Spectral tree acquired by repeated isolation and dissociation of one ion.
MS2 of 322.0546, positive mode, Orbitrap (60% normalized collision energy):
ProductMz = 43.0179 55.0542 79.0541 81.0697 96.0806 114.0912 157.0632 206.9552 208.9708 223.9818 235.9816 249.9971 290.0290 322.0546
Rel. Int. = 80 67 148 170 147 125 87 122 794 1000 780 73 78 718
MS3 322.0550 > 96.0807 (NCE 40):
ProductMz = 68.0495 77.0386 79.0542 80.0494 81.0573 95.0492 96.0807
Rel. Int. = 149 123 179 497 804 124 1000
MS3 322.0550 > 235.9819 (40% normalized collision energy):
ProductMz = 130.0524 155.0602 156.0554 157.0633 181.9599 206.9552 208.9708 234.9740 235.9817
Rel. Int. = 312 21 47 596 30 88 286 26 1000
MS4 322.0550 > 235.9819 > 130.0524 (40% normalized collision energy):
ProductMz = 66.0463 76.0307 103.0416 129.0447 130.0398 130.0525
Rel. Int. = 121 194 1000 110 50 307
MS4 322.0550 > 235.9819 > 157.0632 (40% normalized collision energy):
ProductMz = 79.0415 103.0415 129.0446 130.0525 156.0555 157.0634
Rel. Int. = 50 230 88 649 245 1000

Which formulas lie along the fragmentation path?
C14H17BrN3O+ -(C8H7BrN2O)-> C6H10N+
C14H17BrN3O+ -(C5H10O)-> C9H7BrN3+ -(CHBrN)-> C8H6N2+
C14H17BrN3O+ -(C5H10O)-> C9H7BrN3+ -(Br)-> C9H7N3+
Question: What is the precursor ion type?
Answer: [M+H]+
Question: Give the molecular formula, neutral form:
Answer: C14H16BrN3O
Question: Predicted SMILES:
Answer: OCC1CCCN(c2ncnc3ccc(Br)cc23)C1
